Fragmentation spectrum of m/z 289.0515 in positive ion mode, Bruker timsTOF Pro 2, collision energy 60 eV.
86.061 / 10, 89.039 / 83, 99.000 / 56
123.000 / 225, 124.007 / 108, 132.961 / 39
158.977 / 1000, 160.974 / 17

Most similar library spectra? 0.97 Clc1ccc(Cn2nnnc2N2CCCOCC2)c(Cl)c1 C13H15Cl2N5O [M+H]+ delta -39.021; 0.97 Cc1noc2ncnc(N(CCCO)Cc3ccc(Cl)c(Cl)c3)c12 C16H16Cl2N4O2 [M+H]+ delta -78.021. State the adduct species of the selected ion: [M+H]+. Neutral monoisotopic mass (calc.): 288.0432. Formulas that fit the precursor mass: C12H14Cl2N2O2 (+3.4 ppm), C8H12N6O2S2 (-7.3 ppm), C9H18FO3PS2 (+8.1 ppm), C9H18Cl2N2O2S (-8.3 ppm); 55 CHNOPSFCl formulas within 10 ppm. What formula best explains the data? C12H14Cl2N2O2. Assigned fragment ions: 158.977 C7H5Cl2+, 124.007 C7H5Cl+, 123.000 C7H4Cl+, 89.039 C7H5+. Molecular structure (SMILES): C1NCC(NC(=O)Cc2c(Cl)cccc2Cl)C1O.
